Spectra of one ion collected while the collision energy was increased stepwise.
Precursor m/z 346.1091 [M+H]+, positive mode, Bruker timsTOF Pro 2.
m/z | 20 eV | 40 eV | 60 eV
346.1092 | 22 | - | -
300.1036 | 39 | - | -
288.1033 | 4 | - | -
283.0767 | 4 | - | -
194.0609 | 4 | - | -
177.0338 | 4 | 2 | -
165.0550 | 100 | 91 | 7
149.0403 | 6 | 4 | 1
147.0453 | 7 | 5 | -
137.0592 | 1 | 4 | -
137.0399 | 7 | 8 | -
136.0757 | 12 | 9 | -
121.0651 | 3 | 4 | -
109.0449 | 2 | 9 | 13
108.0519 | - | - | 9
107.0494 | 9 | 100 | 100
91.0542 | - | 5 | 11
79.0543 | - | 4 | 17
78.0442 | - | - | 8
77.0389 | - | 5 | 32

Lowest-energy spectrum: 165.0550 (C9H9O3+) on top. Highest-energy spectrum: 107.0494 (C7H7O+) on top.
{"fragments": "300.1036 C17H15FNO3+; 165.0550 C9H9O3+; 136.0757 C8H10NO+; 109.0449 C7H6F+; 107.0494 C7H7O+; 91.0542 C7H7+; 79.0543 C6H7+; 77.0389 C6H5+", "formula": "C18H16FNO5", "smiles": "O=C(O)COc1cccc(CNC(=O)C2Cc3cccc(F)c3O2)c1"}
